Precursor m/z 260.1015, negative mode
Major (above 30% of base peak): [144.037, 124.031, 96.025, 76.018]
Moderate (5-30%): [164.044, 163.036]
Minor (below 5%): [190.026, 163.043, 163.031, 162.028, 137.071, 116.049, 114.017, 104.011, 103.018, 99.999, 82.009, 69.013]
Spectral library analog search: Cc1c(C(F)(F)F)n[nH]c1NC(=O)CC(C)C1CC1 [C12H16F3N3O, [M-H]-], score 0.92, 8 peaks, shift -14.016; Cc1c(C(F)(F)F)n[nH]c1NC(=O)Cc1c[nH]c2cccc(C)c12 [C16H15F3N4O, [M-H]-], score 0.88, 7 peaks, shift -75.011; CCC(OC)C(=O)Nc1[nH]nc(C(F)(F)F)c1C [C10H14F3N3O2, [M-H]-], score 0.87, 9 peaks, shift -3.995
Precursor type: [M-H]-
Formula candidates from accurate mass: C11H14F3N3O (-0.5 ppm), C13H18ClF2N (-3.1 ppm), C8H15N5O5 (+5.6 ppm), C6H17F2N5O2S (+6.4 ppm), C9H19F3NO2P (-6.8 ppm); 15 CHNOPSFCl formulas within 10 ppm
What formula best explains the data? C11H14F3N3O
Give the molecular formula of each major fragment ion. 164.044 C5H5F3N3-, 144.037 C5H4F2N3-, 124.031 C5H3FN3-
Elucidated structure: Cc1c(C(F)(F)F)n[nH]c1NC(=O)C1CCCC1
Which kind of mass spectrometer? Bruker timsTOF Pro 2
Collision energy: 60 eV
Collision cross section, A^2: 164.7
